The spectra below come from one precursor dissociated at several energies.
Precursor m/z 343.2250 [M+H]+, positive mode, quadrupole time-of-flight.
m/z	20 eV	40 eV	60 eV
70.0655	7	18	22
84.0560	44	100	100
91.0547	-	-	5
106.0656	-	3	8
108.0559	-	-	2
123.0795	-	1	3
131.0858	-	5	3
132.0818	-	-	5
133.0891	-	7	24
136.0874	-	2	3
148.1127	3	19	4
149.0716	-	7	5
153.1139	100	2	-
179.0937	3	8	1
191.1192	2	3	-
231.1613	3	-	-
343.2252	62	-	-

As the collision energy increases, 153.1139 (C7H13N4+) gives way to 84.0560 (C3H6N3+) as the dominant ion.
{"fragments": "153.1139 C7H13N4+, 148.1127 C10H14N+, 133.0891 C9H11N+, 84.0560 C3H6N3+, 70.0655 C4H8N+", "formula": "C18H26N6O", "smiles": "CC(C)Nc1cccc(CNC(=O)N2CCCC2c2nncn2C)c1"}
